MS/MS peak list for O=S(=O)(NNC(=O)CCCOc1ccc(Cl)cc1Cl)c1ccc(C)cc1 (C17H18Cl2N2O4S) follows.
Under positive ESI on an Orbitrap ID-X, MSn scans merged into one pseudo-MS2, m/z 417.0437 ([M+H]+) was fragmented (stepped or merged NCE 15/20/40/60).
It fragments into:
strong (>30%): 69.033 [C4H5O+] 230.997 [C10H9Cl2O2+]
medium (5-30%): 41.039 [C3H5+] 45.033 [C2H5O+] 87.044 [C4H7O2+] 99.055 [C4H7N2O+] 100.063 [C4H8N2O+] 188.987 [C8H7Cl2O+] 249.008 255.080 [C11H15N2O3S+]
weak (<5%): 43.018 [C2H3O+] 53.002 [C3HO+] 58.052 [C2H6N2+] 79.021 91.054 [C7H7+] 132.961 [C5H3Cl2+] 139.021 [C7H7OS+] 172.967 174.971 [C7H5Cl2O+] 417.045 [C17H19Cl2N2O4S+]
